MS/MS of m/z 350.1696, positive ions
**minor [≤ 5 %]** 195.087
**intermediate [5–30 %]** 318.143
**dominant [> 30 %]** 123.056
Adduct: [M+H]+
Neutral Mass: 349.1613
Formula: C15H22F3N3O3
Fragments: 318.143 C14H19F3N3O2+; 195.087 C8H12F3NO+; 123.056 C6H7N2O+
Groups: amide; methoxy; morpholine; pyrazole; trifluoromethyl
Smiles: COCc1nn(C)cc1C(=O)N1CC(C)(C)OC(C)(C(F)(F)F)C1
Instrument: Bruker timsTOF Pro 2
Collision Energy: 40 eV
Ccs: 174.9
